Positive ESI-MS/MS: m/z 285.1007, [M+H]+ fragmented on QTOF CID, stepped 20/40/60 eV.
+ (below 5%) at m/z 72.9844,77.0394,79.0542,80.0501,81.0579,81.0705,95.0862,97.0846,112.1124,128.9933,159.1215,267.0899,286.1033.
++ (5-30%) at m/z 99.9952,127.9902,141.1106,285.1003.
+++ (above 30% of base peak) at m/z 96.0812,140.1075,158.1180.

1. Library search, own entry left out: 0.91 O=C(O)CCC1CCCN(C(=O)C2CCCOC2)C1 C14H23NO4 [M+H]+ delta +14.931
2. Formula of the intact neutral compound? C13H17ClN2O3
3. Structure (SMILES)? O=C(O)CCC1CCCN(C(=O)c2cc(Cl)c[nH]2)C1
4. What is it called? 3-[1-(4-chloro-1H-pyrrole-2-carbonyl)piperidin-3-yl]propanoic acid
